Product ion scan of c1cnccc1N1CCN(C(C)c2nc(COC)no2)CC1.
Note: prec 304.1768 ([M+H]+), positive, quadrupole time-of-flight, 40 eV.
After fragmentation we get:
{190.1347, 100}
{121.0764, 51}
{260.1505, 17}
{107.0606, 12}
{93.0575, 11}
{133.0761, 11}
{84.0808, 8}
{94.0647, 7}
{161.0953, 6}
{164.1187, 5}
{97.0762, 5}
{96.0806, 2}
{80.0499, 2}
Ion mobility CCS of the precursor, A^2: 173.8
